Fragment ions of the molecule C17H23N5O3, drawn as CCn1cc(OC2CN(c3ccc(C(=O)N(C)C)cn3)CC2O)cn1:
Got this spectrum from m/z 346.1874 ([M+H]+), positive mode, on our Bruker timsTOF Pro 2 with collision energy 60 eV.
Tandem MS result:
72.0453 13% [C3H6NO+]
106.0297 15% [C6H4NO+]
118.0655 9%
135.0561 30% [C7H7N2O+]
145.0763 21% [C9H9N2+]
146.0606 9% [C9H8NO+]
149.0716 23% [C8H9N2O+]
158.0607 10%
173.0719 92% [C10H9N2O+]
175.0878 34% [C10H11N2O+]
178.0982 28% [C9H12N3O+]
203.1060 19%
216.1139 20% [C12H14N3O+]
218.1298 100% [C12H16N3O+]
CCS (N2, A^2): 193.7
